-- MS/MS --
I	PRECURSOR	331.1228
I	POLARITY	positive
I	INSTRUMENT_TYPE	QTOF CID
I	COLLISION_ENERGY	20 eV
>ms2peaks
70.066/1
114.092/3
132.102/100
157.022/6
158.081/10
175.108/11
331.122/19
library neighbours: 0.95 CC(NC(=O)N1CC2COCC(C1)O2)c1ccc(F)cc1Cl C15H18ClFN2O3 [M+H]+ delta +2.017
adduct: [M+H]+
candidate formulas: C15H20ClFN2O3 (+2.7 ppm), C15H23ClN2O2S (-4.1 ppm), C12H24ClFN2O3S (-7.6 ppm); 66 CHNOPSFCl formulas within 10 ppm
formula: C15H20ClFN2O3
smiles: CC1CN(C(=O)NC(C)c2c(F)cccc2Cl)CC(CO)O1
